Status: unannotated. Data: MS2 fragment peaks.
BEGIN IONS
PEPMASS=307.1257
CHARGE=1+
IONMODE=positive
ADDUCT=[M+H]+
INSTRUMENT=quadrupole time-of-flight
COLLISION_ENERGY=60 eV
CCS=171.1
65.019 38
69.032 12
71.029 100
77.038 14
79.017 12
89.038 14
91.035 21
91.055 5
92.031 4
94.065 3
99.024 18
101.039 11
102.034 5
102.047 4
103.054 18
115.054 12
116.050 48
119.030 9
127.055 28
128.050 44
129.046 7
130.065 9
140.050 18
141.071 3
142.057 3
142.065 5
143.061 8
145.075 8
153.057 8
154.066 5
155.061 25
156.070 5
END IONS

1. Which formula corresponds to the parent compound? C16H16F2N2O2
2. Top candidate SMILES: CC1C(C(=O)N2CCOC(c3cccc(C#N)c3)C2)C1(F)F
